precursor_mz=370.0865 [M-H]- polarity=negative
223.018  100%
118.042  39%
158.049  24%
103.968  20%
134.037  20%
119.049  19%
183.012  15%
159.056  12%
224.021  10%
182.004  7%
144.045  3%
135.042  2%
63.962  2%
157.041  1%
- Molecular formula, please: C18H17N3O4S
- SMILES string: N(c1nnc(-c2ccc(C)cc2C)o1)S(=O)(=O)c1ccc2c(c1)CCO2
- Name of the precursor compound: N-[5-(2,4-dimethylphenyl)-1,3,4-oxadiazol-2-yl]-2,3-dihydro-1-benzofuran-5-sulfonamide
- Which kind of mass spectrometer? Bruker timsTOF Pro 2
- Collision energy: 60 eV
- Collision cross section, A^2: 203.6
